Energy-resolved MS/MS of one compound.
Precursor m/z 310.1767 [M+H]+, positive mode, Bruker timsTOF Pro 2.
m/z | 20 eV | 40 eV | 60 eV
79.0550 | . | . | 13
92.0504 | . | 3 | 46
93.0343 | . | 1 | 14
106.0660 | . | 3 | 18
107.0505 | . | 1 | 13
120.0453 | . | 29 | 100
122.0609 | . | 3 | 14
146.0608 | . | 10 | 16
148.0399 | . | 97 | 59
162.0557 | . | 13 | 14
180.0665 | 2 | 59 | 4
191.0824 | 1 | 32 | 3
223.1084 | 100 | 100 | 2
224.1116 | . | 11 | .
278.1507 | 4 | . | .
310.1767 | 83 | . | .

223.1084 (C11H15N2O3+) rules the low-energy spectrum, and 120.0453 (C7H6NO+) rules the high-energy one.
{"formula": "C15H23N3O4", "smiles": "CCCNC(=O)CN1CCC(c2ocnc2C(=O)OC)CC1"}
